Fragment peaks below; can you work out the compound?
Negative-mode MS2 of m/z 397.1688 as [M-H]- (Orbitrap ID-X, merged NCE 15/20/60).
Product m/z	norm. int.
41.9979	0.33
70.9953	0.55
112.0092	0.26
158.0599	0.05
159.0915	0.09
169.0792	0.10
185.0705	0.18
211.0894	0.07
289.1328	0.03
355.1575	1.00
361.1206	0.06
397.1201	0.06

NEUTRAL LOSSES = C2H2O (ketene) to 355.1575
FORMULA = C21H26N4O2S
CLASS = Organoheterocyclic compounds > Indoles and derivatives > Indoles
SMILES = CC(=O)N(CC(C)C)c1nc(C)c(C(=O)NCCc2c[nH]c3ccccc23)s1
